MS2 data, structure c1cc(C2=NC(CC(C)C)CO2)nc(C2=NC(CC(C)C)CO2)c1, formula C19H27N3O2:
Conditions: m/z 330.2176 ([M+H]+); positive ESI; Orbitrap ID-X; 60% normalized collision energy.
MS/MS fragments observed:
55.054	100
83.085	25
121.039	11
130.040	26
147.055	4
149.034	12
160.050	3
174.066	2
221.128	5
230.129	12
